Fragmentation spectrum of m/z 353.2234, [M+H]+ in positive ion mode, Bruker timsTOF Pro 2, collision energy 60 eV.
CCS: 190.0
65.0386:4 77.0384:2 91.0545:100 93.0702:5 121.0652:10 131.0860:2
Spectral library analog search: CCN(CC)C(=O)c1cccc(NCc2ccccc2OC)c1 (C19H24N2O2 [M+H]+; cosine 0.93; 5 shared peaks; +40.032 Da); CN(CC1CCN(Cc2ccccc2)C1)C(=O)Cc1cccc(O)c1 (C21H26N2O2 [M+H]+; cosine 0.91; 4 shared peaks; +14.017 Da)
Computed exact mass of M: 352.2151
Possible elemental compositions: C19H29FN2O3 (-0.3 ppm), C22H28N2O2 (+3.0 ppm), C17H26F2N6 (-7.3 ppm), C15H25FN8O (+7.3 ppm), C20H27F3N2 (+9.9 ppm); 31 CHNOPSFCl formulas within 10 ppm
Chemical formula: C22H28N2O2
Precursor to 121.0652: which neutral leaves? C14H20N2O
Motif-indicating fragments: 91.0545 = benzyl/tropylium
SMILES: COc1ccccc1CN(C)C(C)C(=O)NC1CCCc2ccccc21
